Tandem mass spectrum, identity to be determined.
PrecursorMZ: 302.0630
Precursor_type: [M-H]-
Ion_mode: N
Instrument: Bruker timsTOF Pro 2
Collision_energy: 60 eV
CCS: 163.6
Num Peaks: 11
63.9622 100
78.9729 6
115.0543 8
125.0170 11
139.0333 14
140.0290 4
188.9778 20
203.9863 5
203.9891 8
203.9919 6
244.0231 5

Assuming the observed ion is [M-H]-, M is 302.0630 + 1.0073 = 303.0703 Da.
52 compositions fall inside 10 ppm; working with C13H18ClNO3S (+2.3 ppm; RDBE 5).
Product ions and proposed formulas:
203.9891 C7H7ClNO2S-, loss of C6H10O
188.9778 C7H6ClO2S-, loss of C6H11NO
125.0170 C7H6Cl-, loss of C6H11NO3S
78.9729 HNO2S-, loss of C13H16ClO
63.9622 O2S-, loss of C13H17ClNO
Fragment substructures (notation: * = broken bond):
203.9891 *NS(=O)(=O)c1cccc(Cl)c1C
188.9778 *S(=O)(=O)c1cccc(Cl)c1C
125.0170 *c1cccc(Cl)c1C
78.9729 *NS(*)(=O)=O
The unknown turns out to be 3-chloro-N-[1-(2-hydroxyethyl)cyclobutyl]-2-methylbenzene-1-sulfonamide; its formula is C13H18ClNO3S and its SMILES is Cc1c(Cl)cccc1S(=O)(=O)NC1(CCO)CCC1.
